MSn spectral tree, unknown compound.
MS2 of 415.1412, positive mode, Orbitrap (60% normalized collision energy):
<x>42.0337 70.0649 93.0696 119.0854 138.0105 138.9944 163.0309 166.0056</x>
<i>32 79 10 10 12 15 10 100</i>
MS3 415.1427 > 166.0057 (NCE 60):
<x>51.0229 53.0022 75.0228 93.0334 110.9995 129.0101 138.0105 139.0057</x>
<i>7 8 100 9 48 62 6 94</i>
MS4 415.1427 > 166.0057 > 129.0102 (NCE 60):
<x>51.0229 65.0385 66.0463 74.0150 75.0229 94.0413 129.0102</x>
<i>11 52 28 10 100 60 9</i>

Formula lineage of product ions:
C22H24ClN2O4+ -(C14H19NO3)-> C8H5ClNO+
- Which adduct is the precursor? [M+H]+
- Elemental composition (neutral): C22H23ClN2O4
- Molecular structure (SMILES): CCN1C(=O)NC(c2ccc(Cl)cc2)C(C(=O)OCCOc2ccccc2)=C1C
